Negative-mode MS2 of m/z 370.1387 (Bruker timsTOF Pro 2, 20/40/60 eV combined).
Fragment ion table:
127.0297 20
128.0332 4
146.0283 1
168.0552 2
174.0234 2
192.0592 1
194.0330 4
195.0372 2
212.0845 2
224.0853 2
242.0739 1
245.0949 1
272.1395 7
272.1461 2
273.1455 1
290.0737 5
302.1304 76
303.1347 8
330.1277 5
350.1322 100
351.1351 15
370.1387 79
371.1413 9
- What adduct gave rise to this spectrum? [M-H]-
- Neutral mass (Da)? 371.1457
- Report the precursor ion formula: C17H19F3N3O3-
- What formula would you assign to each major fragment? 350.1322 C17H18F2N3O3-, 330.1277 C17H17FN3O3-, 302.1304 C16H17FN3O2-, 272.1395 C15H18N3O2-, 127.0297 C8H3N2-
- Note: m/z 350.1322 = C17H18F2N3O3-
- Losses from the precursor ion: FH (hydrogen fluoride) to 350.1322
- Neutral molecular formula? C17H20F3N3O3
- Degree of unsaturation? 8
- Key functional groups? amide, alcohol, benzene ring, pyrrolidine, imidazole, trifluoromethyl
- Report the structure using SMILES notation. CC(C)(O)C1CCCN1C(=O)c1ccc2c(c1)[nH]c(=O)n2CC(F)(F)F
